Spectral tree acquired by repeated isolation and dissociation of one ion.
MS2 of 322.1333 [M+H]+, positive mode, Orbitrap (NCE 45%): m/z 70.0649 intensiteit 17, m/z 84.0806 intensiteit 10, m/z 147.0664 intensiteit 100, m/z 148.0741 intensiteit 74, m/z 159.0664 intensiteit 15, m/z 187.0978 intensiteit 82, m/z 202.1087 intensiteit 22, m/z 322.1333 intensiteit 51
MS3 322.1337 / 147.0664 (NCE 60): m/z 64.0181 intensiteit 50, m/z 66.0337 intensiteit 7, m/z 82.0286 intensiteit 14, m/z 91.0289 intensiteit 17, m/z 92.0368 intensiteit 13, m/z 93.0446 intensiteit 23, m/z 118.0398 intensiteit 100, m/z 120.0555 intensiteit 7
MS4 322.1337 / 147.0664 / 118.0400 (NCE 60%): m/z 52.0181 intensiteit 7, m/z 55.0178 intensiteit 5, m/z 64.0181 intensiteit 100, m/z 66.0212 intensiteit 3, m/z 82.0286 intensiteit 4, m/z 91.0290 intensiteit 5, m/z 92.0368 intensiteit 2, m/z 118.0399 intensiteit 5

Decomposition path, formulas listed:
C14H20N5O2S+, minus C7H13NO2S gives C7H7N4+, minus CH3N gives C6H4N3+
- Neutral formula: C14H19N5O2S
- Assigned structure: c1c[nH]c2ncnc(N3CCC(N(C)S(=O)(=O)C4CC4)C3)c12
